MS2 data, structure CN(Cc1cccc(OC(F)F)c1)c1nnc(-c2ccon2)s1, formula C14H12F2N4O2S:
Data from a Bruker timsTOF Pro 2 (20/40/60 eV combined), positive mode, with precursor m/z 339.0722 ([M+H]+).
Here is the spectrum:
strong (>30%): 339.073 157.047 109.045
medium (5-30%): 107.050 83.030 77.039
weak (<5%): 271.064 266.074 181.018 79.054
Collision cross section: 170.6
